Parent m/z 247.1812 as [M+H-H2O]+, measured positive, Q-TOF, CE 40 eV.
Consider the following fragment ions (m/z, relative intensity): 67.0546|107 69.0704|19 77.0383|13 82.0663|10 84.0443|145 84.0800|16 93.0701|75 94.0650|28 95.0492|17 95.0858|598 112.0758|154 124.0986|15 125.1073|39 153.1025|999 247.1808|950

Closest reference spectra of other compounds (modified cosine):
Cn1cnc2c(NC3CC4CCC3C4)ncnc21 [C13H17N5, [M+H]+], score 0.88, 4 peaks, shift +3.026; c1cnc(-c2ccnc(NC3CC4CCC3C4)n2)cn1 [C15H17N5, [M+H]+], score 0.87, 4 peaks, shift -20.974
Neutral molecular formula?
C15H24N2O2
Annotate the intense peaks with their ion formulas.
153.1025 C8H13N2O+, 112.0758 C6H10NO+, 95.0858 C7H11+, 84.0443 C4H6NO+, 67.0546 C5H7+
Which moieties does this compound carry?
amide, lactam
Q: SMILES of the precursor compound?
O=C(CC1CC2CCC1C2)NCCC1CCC(=O)N1
